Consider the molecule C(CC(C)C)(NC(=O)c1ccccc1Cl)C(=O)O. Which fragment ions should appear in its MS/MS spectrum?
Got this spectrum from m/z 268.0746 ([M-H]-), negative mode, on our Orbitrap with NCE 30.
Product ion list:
- > 30 %: 131.0367 / 188.1067 / 268.0726
- 5–30 %: 41.9979 / 82.0653 / 110.9997 / 156.0653 / 224.0835
